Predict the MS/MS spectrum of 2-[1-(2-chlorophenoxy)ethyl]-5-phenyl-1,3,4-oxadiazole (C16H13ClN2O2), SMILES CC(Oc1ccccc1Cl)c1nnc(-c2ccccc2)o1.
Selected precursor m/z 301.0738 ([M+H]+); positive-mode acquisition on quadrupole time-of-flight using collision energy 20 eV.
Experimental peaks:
(77.039,3%)(C6H5+) (105.034,86%)(C7H5O+) (115.055,3%) (117.071,17%) (173.072,100%) (174.080,99%)(C10H10N2O+) (301.075,9%)(C16H14ClN2O2+)
